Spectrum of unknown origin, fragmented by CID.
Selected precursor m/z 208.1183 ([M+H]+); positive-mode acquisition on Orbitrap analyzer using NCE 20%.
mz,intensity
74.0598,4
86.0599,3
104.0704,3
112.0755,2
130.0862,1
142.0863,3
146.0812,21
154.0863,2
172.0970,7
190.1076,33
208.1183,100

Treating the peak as [M+H]+ leaves a neutral of 208.1183 - 1.0073 = 207.1110 Da.
Formula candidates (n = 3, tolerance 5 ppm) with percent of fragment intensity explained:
C8H17NO5 +1.7 ppm, 82%
C9H21NS2 -2.5 ppm, 0%
C9H13N5O -4.8 ppm, 11%
Annotation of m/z 146.0812 as C6H12NO3+ requires C8H17NO5; C9H13N5O cannot supply it.
Top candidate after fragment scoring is C8H17NO5 at +1.7 ppm with RDBE 1.
Identify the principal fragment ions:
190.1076 C8H16NO4+, loss of water (H2O)
172.0970 C8H14NO3+, loss of two waters (H4O2)
146.0812 C6H12NO3+, loss of C2H6O2
74.0598 C3H8NO+, loss of C5H10O4
Structural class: Organoheterocyclic compounds > Piperidines
Which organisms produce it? Hintonia latiflora
Here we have Miglitol, C8H17NO5, whose SMILES is OCCN1CC(O)C(O)C(O)C1CO.
